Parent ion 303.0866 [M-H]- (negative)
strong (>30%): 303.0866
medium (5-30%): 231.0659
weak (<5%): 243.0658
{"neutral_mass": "304.0947", "candidate_formulas": "C10H17N4O5P (+0.7 ppm), C14H18F2O3S (-2.0 ppm), C16H16O6 (-2.7 ppm); 25 CHNOPSFCl formulas within 5 ppm", "formula": "C16H16O6", "class": "Organic oxygen compounds > Organooxygen compounds > Ethers", "name": "(R)-7-(Hydroxymethyl)-7,8-dihydro-6H-dibenzo[b,d]oxocine-3,7,10,11-tetraol", "smiles": "OCC1(O)COc2cc(O)ccc2-c2cc(O)c(O)cc2C1", "main_family": "Fabaceae", "instrument": "Orbitrap ID-X", "collision_energy": "20% (normalized)"}
